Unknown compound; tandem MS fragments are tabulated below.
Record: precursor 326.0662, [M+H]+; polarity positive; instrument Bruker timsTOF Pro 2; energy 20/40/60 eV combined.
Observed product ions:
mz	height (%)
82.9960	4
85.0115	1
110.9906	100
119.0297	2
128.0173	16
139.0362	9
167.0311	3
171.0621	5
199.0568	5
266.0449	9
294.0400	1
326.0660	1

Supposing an [M+H]+ ion, M works out to 326.0662 - 1.0073 = 325.0589 Da.
Elemental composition C15H13F2NO3S (+1.5 ppm, RDBE 9), picked from 83 formulas within 10 ppm.
Fragment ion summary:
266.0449 C13H10F2NOS+, loss of C2H4O2
199.0568 C10H9F2O2+, loss of C5H5NOS
171.0621 C9H9F2O+, loss of C6H5NO2S
139.0362 C8H5F2+, loss of C7H9NO3S
Assign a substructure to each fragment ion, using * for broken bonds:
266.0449 *C(C)(NC(=O)c1cccs1)c1cc(F)ccc1F
199.0568 *C(C)(C(=O)OC)c1cc(F)ccc1F
171.0621 *C(=O)C(*)(C)c1cc(F)ccc1F
139.0362 *C(*)(C)c1cc(F)ccc1F
Name: methyl 2-(2,5-difluorophenyl)-2-[(thiophen-2-yl)formamido]propanoate; Formula: C15H13F2NO3S; SMILES: COC(=O)C(C)(NC(=O)c1cccs1)c1cc(F)ccc1F
